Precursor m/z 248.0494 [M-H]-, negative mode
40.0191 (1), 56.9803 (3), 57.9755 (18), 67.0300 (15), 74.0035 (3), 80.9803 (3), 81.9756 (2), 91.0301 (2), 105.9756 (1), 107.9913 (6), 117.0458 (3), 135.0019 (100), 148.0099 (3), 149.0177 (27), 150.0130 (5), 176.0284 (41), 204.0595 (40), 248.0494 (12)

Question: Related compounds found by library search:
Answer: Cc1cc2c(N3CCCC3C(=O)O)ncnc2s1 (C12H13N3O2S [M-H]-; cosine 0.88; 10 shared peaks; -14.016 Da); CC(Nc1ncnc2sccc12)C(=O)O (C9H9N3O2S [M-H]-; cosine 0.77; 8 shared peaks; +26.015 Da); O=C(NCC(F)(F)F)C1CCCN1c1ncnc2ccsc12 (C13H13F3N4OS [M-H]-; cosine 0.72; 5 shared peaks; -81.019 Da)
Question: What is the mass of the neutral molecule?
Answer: 249.0572
Question: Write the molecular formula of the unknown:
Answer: C11H11N3O2S
Question: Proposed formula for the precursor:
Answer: C11H10N3O2S-
Question: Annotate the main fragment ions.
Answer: 204.0595 C10H10N3S-, 176.0284 C8H6N3S-, 150.0130 C6H4N3S-, 149.0177 C7H5N2S-, 135.0019 C6H3N2S-
Question: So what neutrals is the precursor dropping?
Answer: CO2 (carbon dioxide) to 204.0595
Question: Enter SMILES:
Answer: O=C(O)C1CCCN1c1ncnc2sccc12
Question: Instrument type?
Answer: Orbitrap ID-X, MSn scans merged into one pseudo-MS2
Question: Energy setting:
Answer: merged NCE 20/30/40/60
